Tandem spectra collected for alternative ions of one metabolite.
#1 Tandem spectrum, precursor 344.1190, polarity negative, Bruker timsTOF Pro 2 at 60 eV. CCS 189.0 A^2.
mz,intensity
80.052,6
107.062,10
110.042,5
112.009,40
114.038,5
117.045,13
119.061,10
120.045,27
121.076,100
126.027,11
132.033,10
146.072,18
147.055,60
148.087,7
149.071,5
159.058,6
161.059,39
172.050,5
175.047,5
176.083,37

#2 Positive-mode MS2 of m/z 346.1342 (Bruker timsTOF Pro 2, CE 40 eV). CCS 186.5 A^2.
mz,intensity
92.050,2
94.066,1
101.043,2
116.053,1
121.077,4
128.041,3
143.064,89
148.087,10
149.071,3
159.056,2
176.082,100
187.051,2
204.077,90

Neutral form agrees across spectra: 345.1263 from 344.1190 as [M-H]-, 345.1269 from 346.1342 as [M+H]+.
Q: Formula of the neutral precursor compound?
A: C16H19N5O2S
Q: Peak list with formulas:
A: from the [M-H]- precursor, 176.083 C9H10N3O-, 148.087 C8H10N3-, 147.055 C8H7N2O-, 146.072 C8H8N3-, 112.009 C4H4N2S-
Q: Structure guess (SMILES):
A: CCc1nc(NC(=O)Cc2c(C)nc3cc(=O)[nH]n3c2C)sc1C
Q: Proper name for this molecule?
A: 2-{5,7-dimethyl-2-oxo-1H,2H-pyrazolo[1,5-a]pyrimidin-6-yl}-N-(4-ethyl-5-methyl-1,3-thiazol-2-yl)acetamide
